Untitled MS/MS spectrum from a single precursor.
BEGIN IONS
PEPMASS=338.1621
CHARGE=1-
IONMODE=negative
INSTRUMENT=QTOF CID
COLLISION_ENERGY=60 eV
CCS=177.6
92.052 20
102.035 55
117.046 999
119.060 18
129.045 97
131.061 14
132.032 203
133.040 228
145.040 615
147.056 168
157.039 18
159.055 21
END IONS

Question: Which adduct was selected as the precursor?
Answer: [M-H]-
Question: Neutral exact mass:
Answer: 339.1695
Question: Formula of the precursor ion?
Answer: C18H20N5O2-
Question: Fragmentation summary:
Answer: 147.056 C8H7N2O-, 145.040 C8H5N2O-, 133.040 C7H5N2O-, 129.045 C8H5N2-, 117.046 C7H5N2-
Question: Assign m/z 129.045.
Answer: C8H5N2-
Question: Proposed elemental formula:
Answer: C18H21N5O2
Question: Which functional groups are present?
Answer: amide, lactam, tertiary amine, benzene ring, pyrrolidine, imidazole
Question: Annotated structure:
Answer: n1(C)ccnc1C1CCCN1CC(=O)N1CC(=O)Nc2ccccc21
Question: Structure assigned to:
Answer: 4-{2-[2-(1-methyl-1H-imidazol-2-yl)pyrrolidin-1-yl]acetyl}-1,2,3,4-tetrahydroquinoxalin-2-one
